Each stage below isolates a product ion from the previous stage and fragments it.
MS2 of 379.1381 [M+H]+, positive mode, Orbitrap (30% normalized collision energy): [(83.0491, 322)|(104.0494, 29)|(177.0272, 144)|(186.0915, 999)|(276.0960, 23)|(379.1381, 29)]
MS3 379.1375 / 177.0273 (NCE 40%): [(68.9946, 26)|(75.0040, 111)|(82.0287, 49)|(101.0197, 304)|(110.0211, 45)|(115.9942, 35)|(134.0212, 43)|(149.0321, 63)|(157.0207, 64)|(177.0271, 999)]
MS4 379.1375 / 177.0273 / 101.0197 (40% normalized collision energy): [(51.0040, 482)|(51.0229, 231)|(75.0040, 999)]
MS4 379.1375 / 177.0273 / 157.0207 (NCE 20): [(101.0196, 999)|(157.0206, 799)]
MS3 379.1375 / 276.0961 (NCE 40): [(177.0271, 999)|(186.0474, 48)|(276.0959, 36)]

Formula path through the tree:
C18H18F3N4O2+, minus C12H14N2O gives C6H4F3N2O+, minus FH gives C6H3F2N2O+
Question: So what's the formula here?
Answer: C18H17F3N4O2
Question: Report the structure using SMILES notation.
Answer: Cc1oc(-c2ccccc2)nc1CCNC(=O)c1cn(C)nc1C(F)(F)F
